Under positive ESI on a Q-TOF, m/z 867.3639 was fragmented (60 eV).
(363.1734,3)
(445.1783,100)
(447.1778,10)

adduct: [2M+Na]+
neutral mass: 422.1875
formula: C21H30N2O5S
precursor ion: C42H60N4NaO10S2+
rdbe: 8
groups: ester; amide; methoxy; sulfonamide; benzene ring; pyrrolidine
smiles: COC(=O)C1(NC(=O)CCc2ccc(S(=O)(=O)N3CCCC3)cc2)CCCCC1
